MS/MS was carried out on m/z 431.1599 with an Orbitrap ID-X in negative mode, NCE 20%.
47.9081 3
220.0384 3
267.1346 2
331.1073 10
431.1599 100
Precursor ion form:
[M-H]-
Candidate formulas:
C20H24F4N2O4 (-0.1 ppm), C21H25F5N2S (+3.0 ppm), C17H26ClFN6O4 (-3.8 ppm), C13H24N10O5S (+4.6 ppm), C17H24F3N6O2P (+4.9 ppm); 97 CHNOPSFCl formulas within 5 ppm
Chemical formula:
C20H24F4N2O4
Give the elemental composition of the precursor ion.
C20H23F4N2O4-
Determine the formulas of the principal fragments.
331.1073 C15H15F4N2O2-
Structural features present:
amide, ketone, carbamate, benzene ring, piperidine, trifluoromethyl, aryl fluoride
Connectivity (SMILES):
CC(C)(C)OC(=O)N1CCC(C(=O)NCC(=O)c2ccc(F)c(C(F)(F)F)c2)CC1
